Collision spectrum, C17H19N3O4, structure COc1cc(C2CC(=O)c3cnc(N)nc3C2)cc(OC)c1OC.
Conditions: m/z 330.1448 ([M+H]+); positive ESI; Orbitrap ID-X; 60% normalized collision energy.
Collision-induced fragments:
53.0020=8 68.0128=4 69.0444=5 81.0444=16 92.0491=2 94.0285=9 95.0237=14 107.0601=4 108.0554=29 109.0633=2 110.0598=3 110.0711=4 117.0445=2 134.0711=31 135.0430=4 135.0551=22 136.0504=100 145.0396=3 162.0662=38 163.0503=6
